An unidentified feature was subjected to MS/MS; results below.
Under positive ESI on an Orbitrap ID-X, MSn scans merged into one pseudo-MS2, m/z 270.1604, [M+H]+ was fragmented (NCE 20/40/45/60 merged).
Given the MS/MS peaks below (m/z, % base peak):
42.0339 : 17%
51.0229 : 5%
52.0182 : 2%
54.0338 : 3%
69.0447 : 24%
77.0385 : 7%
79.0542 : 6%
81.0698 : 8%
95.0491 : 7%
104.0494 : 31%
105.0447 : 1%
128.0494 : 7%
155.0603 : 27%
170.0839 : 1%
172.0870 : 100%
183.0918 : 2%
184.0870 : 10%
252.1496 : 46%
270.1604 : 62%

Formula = C16H19N3O
Smiles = OC1CCCCC1Nc1ccnc(-c2ccccc2)n1
